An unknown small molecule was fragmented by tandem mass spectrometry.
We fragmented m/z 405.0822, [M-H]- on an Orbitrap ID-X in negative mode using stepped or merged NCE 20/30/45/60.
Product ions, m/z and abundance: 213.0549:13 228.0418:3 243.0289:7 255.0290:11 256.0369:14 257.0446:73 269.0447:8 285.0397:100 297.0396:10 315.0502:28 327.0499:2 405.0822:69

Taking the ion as [M-H]-, the neutral mass is 405.0822 + 1.0073 = 406.0895 Da.
How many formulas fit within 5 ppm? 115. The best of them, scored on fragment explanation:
C13H19N4O9P +1.3 ppm, 98%
C19H18O10 -1.3 ppm, 100%
C18H13F3N4O4 +1.4 ppm, 100%
C11H21F2N4O6PS +1.8 ppm, 100%
Fragment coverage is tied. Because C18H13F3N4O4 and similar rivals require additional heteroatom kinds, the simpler C19H18O10 is chosen (-1.3 ppm; RDBE 11).
MS2 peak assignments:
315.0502 C16H11O7-, loss of C3H6O3
297.0396 C16H9O6-, loss of C3H8O4
285.0397 C15H9O6-, loss of C4H8O4
269.0447 C15H9O5-, loss of C4H8O5
257.0446 C14H9O5-, loss of C5H8O5
256.0369 C14H8O5-, loss of C5H9O5
255.0290 C14H7O5-, loss of C5H10O5
243.0289 C13H7O5-, loss of an anhydrohexose (C6H10O5)
213.0549 C13H9O3-, loss of C6H8O7
So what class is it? Benzopyrans
The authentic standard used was Neolancerin, C19H18O10, SMILES O=c1c2cc(O)ccc2oc2cc(O)c(C3OC(CO)C(O)C(O)C3O)c(O)c12.
